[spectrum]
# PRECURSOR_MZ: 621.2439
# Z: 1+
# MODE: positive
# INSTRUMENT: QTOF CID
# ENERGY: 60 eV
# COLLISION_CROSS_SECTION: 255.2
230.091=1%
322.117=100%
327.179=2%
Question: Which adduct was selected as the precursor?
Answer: [2M+Na]+
Question: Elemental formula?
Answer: C16H17N3O3
Question: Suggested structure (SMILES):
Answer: CC1C(=O)NCCCN1C(=O)c1ccc(-c2cnco2)cc1
